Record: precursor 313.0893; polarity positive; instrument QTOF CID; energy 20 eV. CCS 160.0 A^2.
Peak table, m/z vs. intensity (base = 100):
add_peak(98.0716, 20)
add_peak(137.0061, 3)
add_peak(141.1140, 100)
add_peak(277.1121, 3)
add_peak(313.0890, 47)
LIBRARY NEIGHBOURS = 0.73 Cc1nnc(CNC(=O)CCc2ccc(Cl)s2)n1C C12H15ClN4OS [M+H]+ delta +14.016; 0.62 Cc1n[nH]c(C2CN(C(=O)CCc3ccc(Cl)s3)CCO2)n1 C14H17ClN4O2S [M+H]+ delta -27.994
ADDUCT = [M+H]+
CANDIDATE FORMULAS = C13H17ClN4OS (+2.8 ppm), C15H17FO4S (-3.6 ppm), C15H18Cl2N2O (+7.7 ppm); 64 CHNOPSFCl formulas within 10 ppm
FORMULA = C13H17ClN4OS
GROUPS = amide, thiophene, aryl chloride
SMILES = Cc1nnc(CN(C)C(=O)CCc2ccc(Cl)s2)n1C
NAME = 3-(5-chlorothiophen-2-yl)-N-[(4,5-dimethyl-4H-1,2,4-triazol-3-yl)methyl]-N-methylpropanamide
